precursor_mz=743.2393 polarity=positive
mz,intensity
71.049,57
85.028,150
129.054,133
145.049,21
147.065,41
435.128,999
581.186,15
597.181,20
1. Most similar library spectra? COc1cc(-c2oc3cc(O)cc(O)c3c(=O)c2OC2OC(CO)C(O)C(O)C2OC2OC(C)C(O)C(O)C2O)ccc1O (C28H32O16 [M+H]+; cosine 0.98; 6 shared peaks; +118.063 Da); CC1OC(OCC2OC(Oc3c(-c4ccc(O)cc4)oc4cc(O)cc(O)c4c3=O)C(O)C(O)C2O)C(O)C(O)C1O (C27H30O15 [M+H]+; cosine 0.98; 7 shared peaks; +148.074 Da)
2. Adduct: [M+H]+
3. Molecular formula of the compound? C33H42O19
4. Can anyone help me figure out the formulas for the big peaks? 435.128 C21H23O10+; 147.065 C6H11O4+; 129.054 C6H9O3+; 85.028 C4H5O2+; 71.049 C4H7O+
5. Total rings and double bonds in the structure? 13
6. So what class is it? Flavonoid glycosides
7. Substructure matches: phenol; alcohol; glycoside; benzene ring
8. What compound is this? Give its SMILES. CC1OC(OCC2OC(Oc3c(-c4ccc(OCCO)c(OCCO)c4)oc4cc(OCCO)cc(O)c4c3=O)C(O)C(O)C2O)C(O)C(O)C1O
9. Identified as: Troxerutin
10. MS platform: Orbitrap ID-X
11. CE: NCE 15
